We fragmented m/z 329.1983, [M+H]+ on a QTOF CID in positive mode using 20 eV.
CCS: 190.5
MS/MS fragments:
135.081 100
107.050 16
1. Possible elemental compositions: C13H27F3N4S (+0.5 ppm), C16H29N2O3P (-1.7 ppm), C18H24N4O2 (+3.3 ppm), C14H30ClFN2O3 (-5.7 ppm); 27 CHNOPSFCl formulas within 10 ppm
2. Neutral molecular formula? C18H24N4O2
3. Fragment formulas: 135.081 C9H11O+, 107.050 C7H7O+
4. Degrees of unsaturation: 9
5. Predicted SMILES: c1(OCC)ccc(CN2CCN(C(=O)c3cn[nH]c3C)CC2)cc1
